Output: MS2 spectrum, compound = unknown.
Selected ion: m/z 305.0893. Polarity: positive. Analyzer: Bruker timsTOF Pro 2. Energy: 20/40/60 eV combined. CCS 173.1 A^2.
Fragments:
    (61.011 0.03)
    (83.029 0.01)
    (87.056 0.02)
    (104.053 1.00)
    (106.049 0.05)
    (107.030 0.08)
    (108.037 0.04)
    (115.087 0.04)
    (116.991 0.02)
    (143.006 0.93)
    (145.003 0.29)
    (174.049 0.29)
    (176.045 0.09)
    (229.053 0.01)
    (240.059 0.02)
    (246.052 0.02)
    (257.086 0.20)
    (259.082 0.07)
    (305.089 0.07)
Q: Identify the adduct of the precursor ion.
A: [M+H]+
Q: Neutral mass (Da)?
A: 304.0812
Q: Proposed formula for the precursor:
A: C13H19ClFN2OS+
Q: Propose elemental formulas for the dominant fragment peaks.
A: 257.086 C12H15ClFN2O+; 174.049 C8H10ClFN+; 143.006 C7H5ClF+; 107.030 C7H4F+; 104.053 C4H10NS+
Q: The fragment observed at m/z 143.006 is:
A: C7H5ClF+
Q: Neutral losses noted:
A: CH4S (methanethiol) to 257.086
Q: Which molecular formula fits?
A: C13H18ClFN2OS
Q: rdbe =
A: 5
Q: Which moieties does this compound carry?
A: amide, primary amine, thioether, benzene ring, aryl fluoride, aryl chloride
Q: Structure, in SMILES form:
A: CSCCC(N)C(=O)N(C)Cc1ccc(Cl)c(F)c1
